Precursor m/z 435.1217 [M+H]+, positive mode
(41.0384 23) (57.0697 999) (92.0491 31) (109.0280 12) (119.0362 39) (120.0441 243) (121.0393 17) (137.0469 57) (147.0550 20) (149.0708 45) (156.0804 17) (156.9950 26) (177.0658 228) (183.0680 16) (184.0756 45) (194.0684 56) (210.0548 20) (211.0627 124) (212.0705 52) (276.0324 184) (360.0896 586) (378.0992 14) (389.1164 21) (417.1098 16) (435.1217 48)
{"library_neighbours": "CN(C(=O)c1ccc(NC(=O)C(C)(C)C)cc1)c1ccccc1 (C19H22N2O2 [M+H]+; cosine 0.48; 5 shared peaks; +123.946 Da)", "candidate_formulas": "C20H22N2O7S (-0.8 ppm), C14H23N6O6PS (+1.6 ppm), C11H21F3N8O3S2 (+3.2 ppm), C11H22F4N2O11 (-3.6 ppm); 141 CHNOPSFCl formulas within 5 ppm", "formula": "C20H22N2O7S", "class": "Benzene and substituted derivatives / Benzoic acids and derivatives", "groups": "carboxylic acid; ester; amide; aniline nitrogen; sulfonamide; benzene ring", "smiles": "CC(C)(C)C(=O)Oc1ccc(S(=O)(=O)Nc2ccccc2C(=O)NCC(=O)O)cc1", "name": "Sivelestat", "instrument": "Orbitrap ID-X", "collision_energy": "merged NCE 15/20/60"}
